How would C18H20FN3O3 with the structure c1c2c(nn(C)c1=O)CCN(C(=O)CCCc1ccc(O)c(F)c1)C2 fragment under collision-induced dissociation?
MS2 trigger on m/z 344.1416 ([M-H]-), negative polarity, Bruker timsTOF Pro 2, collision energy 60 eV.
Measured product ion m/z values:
124.0328 (999), 137.0411 (874), 105.0350 (773), 164.0824 (757), 111.0255 (749), 77.0401 (308), 111.0578 (233), 150.0490 (232), 107.0634 (185), 147.0552 (164), 135.0562 (142), 161.0696 (135), 107.0604 (123), 111.0543 (120), 137.0717 (108), 149.0411 (90)
CCS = 184.6
